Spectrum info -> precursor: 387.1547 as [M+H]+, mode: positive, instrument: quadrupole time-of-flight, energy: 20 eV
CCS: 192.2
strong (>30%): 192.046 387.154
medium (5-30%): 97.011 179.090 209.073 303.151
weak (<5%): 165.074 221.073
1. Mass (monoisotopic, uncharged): 386.1464
2. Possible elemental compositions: C21H23FN2O2S (+2.6 ppm), C23H24ClFO2 (+6.6 ppm), C11H27ClN8OS2 (+9.4 ppm); 122 CHNOPSFCl formulas within 10 ppm
3. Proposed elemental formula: C21H23FN2O2S
4. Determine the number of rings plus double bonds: 11
5. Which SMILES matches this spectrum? O=C1CCc2cc(C(=O)NCC3(c4cccs4)CCCCC3)c(F)cc2N1
